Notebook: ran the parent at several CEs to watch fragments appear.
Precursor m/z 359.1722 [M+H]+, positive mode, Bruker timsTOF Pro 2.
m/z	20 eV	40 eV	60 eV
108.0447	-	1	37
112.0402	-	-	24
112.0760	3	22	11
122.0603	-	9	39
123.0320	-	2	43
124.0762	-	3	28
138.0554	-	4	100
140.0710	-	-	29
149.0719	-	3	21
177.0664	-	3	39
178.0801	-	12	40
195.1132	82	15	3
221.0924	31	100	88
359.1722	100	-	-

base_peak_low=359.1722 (C18H23N4O4+); base_peak_high=138.0554 (C7H8NO2+)
Fragment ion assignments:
221.0924 C11H13N2O3+, 195.1132 C10H15N2O2+, 177.0664 C9H9N2O2+, 149.0719 C8H9N2O+, 140.0710 C7H10NO2+, 138.0554 C7H8NO2+, 124.0762 C7H10NO+, 122.0603 C7H8NO+
Neutral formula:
C18H22N4O4
Candidate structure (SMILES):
c1nc(OC)ccc1C1OCCC1NC(=O)Nc1c(C)noc1C1CC1
